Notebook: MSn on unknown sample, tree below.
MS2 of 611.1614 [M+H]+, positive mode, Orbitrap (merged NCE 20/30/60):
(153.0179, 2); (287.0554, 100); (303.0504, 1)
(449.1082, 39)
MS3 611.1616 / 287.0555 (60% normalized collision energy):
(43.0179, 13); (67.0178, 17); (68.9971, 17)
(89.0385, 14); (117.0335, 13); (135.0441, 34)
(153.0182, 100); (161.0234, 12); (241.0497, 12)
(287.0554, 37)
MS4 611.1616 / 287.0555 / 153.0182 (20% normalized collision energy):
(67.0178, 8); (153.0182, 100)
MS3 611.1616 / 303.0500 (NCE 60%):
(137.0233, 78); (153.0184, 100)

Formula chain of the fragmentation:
C27H31O16+, minus C12H20O10 gives C15H11O6+
Molecular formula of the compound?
C27H30O16
Class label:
Phenylpropanoids and polyketides > Flavonoids > Flavonoid glycosides
Connectivity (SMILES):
O=c1cc(-c2ccc(OC3OC(CO)C(O)C(O)C3O)c(OC3OC(CO)C(O)C(O)C3O)c2)oc2cc(O)cc(O)c12
Name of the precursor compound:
Luteolin 3',4'-di-O-beta-D-glucopyranoside
